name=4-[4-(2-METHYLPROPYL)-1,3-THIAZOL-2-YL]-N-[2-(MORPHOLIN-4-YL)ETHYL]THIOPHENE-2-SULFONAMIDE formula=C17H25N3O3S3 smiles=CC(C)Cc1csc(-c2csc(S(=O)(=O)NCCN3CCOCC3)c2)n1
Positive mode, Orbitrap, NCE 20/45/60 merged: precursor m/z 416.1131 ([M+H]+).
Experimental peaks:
# | m/z | intensity | annotation
1 | 42.0338 | 3 | C2H4N+
2 | 70.0651 | 14 | C4H8N+
3 | 84.0807 | 6 | C5H10N+
4 | 88.0757 | 3 | C4H10NO+
5 | 100.0757 | 15 | C5H10NO+
6 | 114.0913 | 51 | C6H12NO+
7 | 179.9942 | 11 | C8H6NS2+
8 | 193.0641 | 4 | C6H13N2O3S+
9 | 222.0412 | 9 | C11H12NS2+
10 | 329.0450 | 7 | C13H17N2O2S3+
11 | 416.1127 | 100 | C17H26N3O3S3+
